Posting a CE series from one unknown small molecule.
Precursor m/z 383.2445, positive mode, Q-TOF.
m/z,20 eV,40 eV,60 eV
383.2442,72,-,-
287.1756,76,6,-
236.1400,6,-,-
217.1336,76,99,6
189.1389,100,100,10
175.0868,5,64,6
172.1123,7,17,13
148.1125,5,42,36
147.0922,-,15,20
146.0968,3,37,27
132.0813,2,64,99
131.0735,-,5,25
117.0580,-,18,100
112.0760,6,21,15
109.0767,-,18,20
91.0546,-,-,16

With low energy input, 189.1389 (C12H17N2+) is the prominent product ion; with high energy input, 117.0580 (C8H7N+) is.
Question: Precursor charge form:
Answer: [M+H]+
Question: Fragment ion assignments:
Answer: 287.1756 C17H23N2O2+; 217.1336 C13H17N2O+; 189.1389 C12H17N2+; 175.0868 C10H11N2O+; 172.1123 C12H14N+; 148.1125 C10H14N+; 147.0922 C9H11N2+; 146.0968 C10H12N+
Question: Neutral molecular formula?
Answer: C22H30N4O2
Question: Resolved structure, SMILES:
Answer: CCn1cc(C2OCCC2C(=O)N2CCN(C(C)C)c3ccccc3C2)cn1
